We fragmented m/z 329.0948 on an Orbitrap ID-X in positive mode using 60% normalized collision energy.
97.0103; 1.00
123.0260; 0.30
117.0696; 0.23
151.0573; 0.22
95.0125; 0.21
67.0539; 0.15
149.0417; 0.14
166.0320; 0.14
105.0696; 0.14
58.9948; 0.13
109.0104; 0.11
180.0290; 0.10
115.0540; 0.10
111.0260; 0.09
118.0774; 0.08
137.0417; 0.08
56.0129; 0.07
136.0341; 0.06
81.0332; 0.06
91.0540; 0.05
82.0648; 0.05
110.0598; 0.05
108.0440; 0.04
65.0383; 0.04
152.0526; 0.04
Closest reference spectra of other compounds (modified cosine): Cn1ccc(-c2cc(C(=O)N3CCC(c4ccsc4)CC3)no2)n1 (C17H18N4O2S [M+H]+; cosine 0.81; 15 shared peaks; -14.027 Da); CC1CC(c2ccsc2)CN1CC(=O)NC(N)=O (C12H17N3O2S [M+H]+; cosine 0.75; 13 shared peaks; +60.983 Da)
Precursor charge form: [M+H]+
What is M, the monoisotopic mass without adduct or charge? 328.0882
Best-fit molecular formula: C17H16N2O3S
Which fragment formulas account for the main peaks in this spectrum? 166.0320 C8H8NOS+; 151.0573 C9H11S+; 149.0417 C9H9S+; 123.0260 C7H7S+; 111.0260 C6H7S+; 109.0104 C6H5S+; 97.0103 C5H5S+; 67.0539 C5H7+
Output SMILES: C1CC(c2cccs2)CCN1C(=O)c1cc(-c2ccco2)on1
